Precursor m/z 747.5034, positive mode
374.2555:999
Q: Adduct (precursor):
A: [2M+H]+
Q: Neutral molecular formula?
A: C20H31N5O2
Q: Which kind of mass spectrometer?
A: Bruker timsTOF Pro 2
Q: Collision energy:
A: 20 eV
Q: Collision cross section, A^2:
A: 285.0
